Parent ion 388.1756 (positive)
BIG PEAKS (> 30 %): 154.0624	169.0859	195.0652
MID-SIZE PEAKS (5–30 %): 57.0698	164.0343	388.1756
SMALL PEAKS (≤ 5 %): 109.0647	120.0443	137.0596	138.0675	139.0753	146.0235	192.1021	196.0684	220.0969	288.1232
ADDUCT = [M+H]+
FORMULA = C21H25NO6
RDBE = 10
SMILES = COc1cc(C(=O)Nc2ccc(C(=O)OCC(C)C)cc2)cc(OC)c1OC
INSTRUMENT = Orbitrap ID-X
COLLISION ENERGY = NCE 30
